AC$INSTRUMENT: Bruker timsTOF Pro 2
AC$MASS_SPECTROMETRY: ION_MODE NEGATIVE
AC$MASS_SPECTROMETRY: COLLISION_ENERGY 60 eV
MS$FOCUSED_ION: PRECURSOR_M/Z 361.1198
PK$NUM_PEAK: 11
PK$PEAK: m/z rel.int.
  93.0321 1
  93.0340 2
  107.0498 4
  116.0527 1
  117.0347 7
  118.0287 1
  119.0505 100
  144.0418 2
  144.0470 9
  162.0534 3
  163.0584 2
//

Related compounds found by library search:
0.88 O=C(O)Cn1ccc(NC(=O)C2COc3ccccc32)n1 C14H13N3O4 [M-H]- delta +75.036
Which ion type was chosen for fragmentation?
[M-H]-
Give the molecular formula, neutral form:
C21H18N2O4
Resolved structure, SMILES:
O=C(Nc1ccc(CNC(=O)C2Cc3ccccc3O2)cc1)c1ccco1
